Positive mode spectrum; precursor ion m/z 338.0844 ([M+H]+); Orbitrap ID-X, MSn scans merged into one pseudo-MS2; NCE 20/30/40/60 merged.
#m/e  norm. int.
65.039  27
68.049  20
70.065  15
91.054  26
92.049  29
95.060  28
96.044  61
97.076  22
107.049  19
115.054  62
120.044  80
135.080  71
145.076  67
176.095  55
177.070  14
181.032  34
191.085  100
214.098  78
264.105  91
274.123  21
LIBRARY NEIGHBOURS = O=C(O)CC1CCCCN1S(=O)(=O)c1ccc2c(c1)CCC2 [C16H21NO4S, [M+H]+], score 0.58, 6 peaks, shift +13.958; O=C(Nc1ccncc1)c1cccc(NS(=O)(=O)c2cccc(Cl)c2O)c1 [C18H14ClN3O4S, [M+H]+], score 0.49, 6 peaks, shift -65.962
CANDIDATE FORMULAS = C9H19ClF2N3O4P (+0.4 ppm), C9H13F2N7O3S (+0.8 ppm), C11H19N3O5S2 (+1.5 ppm), C12H15N7OS2 (-2.5 ppm), C16H13F2NO5 (+2.8 ppm); 42 CHNOPSFCl formulas within 5 ppm
FORMULA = C11H19N3O5S2
FRAGMENTS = 191.085 C7H15N2O2S+; 96.044 C5H6NO+; 95.060 C5H7N2+
GROUPS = sulfonamide, piperazine
SMILES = Cc1cc(CS(=O)(=O)N2CCN(S(C)(=O)=O)C(C)C2)on1
